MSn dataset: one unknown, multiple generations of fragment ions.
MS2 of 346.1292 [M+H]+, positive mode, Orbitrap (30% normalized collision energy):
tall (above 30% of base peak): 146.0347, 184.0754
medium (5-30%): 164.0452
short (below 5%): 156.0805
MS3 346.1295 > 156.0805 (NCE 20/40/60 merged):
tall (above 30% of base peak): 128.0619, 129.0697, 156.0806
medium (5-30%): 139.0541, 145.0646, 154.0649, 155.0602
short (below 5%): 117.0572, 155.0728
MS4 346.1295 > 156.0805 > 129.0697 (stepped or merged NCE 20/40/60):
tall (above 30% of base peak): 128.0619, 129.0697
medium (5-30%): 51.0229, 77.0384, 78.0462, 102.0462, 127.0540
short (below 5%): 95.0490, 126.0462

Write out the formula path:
C19H16N5O2+ -(C8H6N4O2)-> C11H10N+ -(CHN)-> C10H9+
State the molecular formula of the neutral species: C19H15N5O2
Putative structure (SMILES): c1ccc(CNC(=O)c2cnn3cccnc23)c(Oc2ccccc2)n1
Identified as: N-[(2-PHENOXYPYRIDIN-3-YL)METHYL]PYRAZOLO[1,5-A]PYRIMIDINE-3-CARBOXAMIDE
